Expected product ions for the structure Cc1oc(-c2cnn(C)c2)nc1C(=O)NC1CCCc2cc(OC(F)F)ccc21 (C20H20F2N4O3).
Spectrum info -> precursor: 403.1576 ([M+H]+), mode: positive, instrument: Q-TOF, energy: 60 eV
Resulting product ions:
big peaks (above 30% of base peak): [120.0559, 128.0623, 129.0713, 147.0814]
mid-size peaks (5-30%): [93.0460, 109.0396, 109.0452, 120.0618, 127.0541, 144.0575, 148.0520, 162.0685, 168.0830, 190.0625, 197.0779, 207.0956]
